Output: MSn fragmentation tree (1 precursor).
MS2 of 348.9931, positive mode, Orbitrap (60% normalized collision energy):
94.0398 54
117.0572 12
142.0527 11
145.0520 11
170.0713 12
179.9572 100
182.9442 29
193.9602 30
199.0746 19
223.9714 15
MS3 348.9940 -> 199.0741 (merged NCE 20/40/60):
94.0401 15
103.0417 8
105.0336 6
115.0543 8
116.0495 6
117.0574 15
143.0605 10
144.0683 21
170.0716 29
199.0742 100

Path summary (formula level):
C13H10BrN4O3+ -(C2HBrNO2)-> C11H9N3O+
Determine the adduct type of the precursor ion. [M+H]+. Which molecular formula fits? C13H9BrN4O3. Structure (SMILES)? O=C1CN(N=Cc2ncc(-c3ccc(Br)cc3)o2)C(=O)N1. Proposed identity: Azumolene.
